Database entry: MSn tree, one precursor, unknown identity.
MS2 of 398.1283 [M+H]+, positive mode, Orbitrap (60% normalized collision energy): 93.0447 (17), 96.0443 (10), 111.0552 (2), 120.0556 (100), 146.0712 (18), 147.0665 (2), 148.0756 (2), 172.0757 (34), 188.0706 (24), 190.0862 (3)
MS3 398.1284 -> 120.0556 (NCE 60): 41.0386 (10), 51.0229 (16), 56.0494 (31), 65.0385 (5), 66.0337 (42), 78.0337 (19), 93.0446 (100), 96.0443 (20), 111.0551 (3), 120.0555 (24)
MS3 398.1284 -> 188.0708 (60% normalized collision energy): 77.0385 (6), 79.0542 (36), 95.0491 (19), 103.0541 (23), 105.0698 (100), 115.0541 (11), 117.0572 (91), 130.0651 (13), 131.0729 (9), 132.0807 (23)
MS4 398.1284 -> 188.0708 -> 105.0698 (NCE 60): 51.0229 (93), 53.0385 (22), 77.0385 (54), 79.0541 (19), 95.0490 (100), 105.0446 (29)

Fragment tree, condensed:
C19H20N5O3S+ -(C13H14N2O3S)-> C6H6N3+
- Which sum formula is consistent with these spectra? C19H19N5O3S
- In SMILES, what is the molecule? CC(NS(=O)(=O)c1cc2c3c(c1)CC(=O)N3CCC2)c1nnc2ccccn12
